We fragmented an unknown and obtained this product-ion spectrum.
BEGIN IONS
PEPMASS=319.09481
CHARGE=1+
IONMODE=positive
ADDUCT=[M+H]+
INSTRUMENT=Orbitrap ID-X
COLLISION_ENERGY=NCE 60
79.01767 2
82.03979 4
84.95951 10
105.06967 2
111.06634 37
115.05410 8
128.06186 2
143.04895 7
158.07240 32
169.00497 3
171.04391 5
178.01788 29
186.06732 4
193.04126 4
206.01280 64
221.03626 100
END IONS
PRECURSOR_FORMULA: C15H16ClN4O2+
Molecular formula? C15H15ClN4O2
Rings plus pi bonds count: 10
Functional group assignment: methoxy; benzene ring; furan; aryl chloride
Assigned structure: COc1ccc(-c2ccc(CNc3n[nH]c(C)n3)o2)cc1Cl
